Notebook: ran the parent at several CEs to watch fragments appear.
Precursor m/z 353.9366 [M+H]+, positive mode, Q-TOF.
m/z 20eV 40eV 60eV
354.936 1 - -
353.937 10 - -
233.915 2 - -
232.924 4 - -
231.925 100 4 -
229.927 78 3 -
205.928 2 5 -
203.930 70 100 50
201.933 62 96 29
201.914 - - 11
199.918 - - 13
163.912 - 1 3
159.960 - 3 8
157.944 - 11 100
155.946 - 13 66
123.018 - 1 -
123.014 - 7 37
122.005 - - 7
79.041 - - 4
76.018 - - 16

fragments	201.933 C6H5BrNS+, 123.014 C6H5NS+, 76.018 C5H2N+
formula	C12H8BrN3OS2
smiles	S(Cc1nc(-c2cccs2)no1)c1ccc(Br)cn1
